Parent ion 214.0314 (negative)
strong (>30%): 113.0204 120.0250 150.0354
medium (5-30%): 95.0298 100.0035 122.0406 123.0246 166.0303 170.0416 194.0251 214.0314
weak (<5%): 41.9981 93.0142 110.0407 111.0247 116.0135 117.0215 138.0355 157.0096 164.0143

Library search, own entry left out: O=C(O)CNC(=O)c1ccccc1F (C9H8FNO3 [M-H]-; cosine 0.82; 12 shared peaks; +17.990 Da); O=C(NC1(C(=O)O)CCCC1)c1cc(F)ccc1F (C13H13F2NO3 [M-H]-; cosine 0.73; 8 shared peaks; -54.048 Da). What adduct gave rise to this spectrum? [M-H]-. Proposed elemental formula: C9H7F2NO3. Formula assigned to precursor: C9H6F2NO3-. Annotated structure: O=C(O)CNC(=O)c1ccc(F)cc1F. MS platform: Orbitrap ID-X. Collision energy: NCE 20%.
